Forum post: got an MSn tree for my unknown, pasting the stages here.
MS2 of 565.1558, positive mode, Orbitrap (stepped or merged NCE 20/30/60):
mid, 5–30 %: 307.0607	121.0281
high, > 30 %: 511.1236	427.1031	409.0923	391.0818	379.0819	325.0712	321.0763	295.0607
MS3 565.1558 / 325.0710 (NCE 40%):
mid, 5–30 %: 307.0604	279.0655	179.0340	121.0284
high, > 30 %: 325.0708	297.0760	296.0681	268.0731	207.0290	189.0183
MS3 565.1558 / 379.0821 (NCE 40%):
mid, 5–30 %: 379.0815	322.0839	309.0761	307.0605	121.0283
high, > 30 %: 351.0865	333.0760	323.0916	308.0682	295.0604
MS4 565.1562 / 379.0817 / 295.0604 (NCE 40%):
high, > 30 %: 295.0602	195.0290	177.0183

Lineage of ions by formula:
C26H29O14+, minus C8H16O8 gives C18H13O6+
C26H29O14+, minus C5H14O7 gives C21H15O7+, minus C4H4O2 gives C17H11O5+
Question: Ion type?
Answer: [M+H]+
Question: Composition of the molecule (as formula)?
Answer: C26H28O14
Question: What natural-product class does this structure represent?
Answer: Shikimates and Phenylpropanoids > Flavonoids
Question: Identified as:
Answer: Schaftoside
Question: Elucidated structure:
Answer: O=c1cc(-c2ccc(O)cc2)oc2c(C3OCC(O)C(O)C3O)c(O)c(C3OC(CO)C(O)C(O)C3O)c(O)c12
